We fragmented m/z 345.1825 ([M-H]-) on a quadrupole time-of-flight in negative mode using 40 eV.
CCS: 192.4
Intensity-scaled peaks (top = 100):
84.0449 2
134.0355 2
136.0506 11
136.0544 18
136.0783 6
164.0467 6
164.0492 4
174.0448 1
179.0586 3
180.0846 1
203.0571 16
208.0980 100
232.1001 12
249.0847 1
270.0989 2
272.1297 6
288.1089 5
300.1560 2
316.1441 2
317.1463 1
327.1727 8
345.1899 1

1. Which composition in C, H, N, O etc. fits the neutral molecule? C19H26N2O4
2. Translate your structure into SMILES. CCOc1ccc(C(=O)NC2C3CCC(C3)C2C(N)=O)cc1OCC
